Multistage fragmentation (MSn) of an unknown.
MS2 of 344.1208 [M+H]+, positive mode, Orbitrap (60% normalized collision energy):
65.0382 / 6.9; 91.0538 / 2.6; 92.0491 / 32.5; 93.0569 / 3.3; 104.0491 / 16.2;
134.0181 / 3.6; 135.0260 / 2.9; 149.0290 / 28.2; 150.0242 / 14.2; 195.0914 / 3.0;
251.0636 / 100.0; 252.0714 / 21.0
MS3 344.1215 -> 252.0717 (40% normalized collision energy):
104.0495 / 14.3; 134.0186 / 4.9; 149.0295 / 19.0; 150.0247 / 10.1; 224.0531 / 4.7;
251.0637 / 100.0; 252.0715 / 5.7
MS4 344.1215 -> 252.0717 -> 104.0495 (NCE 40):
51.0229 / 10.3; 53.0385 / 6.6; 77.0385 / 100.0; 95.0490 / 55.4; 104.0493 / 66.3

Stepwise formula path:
C21H18N3S+ -(C6H6N)-> C15H12N2S+
What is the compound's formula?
C21H17N3S
Q: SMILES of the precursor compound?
c1ccc(N=c2scc(-c3ccccc3)n2Cc2cccnc2)cc1
